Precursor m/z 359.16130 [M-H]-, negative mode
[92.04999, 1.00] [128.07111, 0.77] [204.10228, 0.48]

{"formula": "C19H24N2O5", "smiles": "O=C(O)C1CCN(C(=O)c2ccc(NC(=O)C3CCCOC3)cc2)CC1", "name": "1-[4-(oxane-3-amido)benzoyl]piperidine-4-carboxylic acid", "instrument": "Orbitrap ID-X", "collision_energy": "60% (normalized)"}
